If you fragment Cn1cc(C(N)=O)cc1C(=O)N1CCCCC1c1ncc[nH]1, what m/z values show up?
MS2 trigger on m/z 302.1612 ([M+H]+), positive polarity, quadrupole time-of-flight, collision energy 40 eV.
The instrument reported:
285.1346 101 C15H17N4O2+
187.0746 57
178.0982 149 C9H12N3O+
152.0351 76
151.0508 999 C7H7N2O2+
149.1078 138 C9H13N2+
135.0922 53 C8H11N2+
133.0403 41 C7H5N2O+
123.0552 46 C6H7N2O+
120.0086 196 C6H2NO2+
108.0449 152 C6H6NO+
84.0811 60 C5H10N+
Ion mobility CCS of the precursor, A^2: 174.3
